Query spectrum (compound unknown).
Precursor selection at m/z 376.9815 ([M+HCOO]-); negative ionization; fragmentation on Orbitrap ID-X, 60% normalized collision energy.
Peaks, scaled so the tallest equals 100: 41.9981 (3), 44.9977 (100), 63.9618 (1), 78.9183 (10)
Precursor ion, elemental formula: C12H14BrN2O5S-. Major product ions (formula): 78.9183 Br-; 41.9981 CNO-. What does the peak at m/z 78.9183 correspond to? Br-. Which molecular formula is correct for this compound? C11H13BrN2O3S. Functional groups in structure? amide; sulfonamide; benzene ring; aryl bromide. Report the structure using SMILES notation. NC(=O)CN1C(c2ccc(Br)cc2)CCS1(=O)=O.
